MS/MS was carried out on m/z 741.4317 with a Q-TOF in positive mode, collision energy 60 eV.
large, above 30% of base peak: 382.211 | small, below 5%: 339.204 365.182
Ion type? [2M+Na]+
Predicted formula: C20H29N3O3
Write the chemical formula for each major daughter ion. 382.211 C20H29N3NaO3+, 339.204 C19H28N2NaO2+
Annotated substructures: amide, methoxy, urea, benzene ring
Library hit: [3-(3-cyclohexyl-7-methoxy-1,2,3,4-tetrahydroisoquinolin-2-yl)-3-oxopropyl]urea
Deduced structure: COc1ccc2c(c1)CN(C(=O)CCNC(N)=O)C(C1CCCCC1)C2
